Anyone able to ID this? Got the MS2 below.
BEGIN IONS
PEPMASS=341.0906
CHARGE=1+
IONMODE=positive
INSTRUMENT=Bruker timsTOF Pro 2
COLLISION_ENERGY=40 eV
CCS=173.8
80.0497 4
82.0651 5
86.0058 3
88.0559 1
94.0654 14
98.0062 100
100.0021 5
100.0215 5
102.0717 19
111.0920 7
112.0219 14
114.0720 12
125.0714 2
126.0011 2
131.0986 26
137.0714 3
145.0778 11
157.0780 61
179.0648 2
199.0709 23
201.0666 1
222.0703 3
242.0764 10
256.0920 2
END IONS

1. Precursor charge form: [M+H]+
2. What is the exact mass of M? 340.0828
3. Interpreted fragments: 199.0709 C9H12FN2S+, 157.0780 C7H10FN2O+, 131.0986 C6H12FN2+, 102.0717 C5H9FN+, 98.0062 C4H4NS+
4. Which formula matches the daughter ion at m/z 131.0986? C6H12FN2+
5. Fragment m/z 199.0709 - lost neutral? C5H6N2OS
6. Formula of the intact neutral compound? C14H17FN4OS2
7. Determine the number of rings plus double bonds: 8
8. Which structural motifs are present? tertiary amine, urea, pyrrolidine, thiophene, thiazole
9. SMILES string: O=C(NCC1CC(F)CN1Cc1nccs1)Nc1ccsc1
